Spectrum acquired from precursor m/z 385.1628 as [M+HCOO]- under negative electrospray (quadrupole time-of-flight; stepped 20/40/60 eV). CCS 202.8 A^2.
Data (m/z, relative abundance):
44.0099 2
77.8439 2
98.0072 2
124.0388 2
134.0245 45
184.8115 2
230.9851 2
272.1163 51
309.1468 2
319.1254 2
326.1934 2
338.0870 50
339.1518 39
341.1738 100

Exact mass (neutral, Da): 340.1648
The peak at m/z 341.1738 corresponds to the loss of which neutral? CO2
Top-ranked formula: C17H20N6O2
Calc. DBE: 11
Functional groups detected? amide, pyridine
Elucidated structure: CCCc1noc2ncc(C(=O)N3CCn4c(CC)nnc4C3)cc12
Best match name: 5-{3-ethyl-5H,6H,7H,8H-[1,2,4]triazolo[4,3-a]pyrazine-7-carbonyl}-3-propyl-[1,2]oxazolo[5,4-b]pyridine
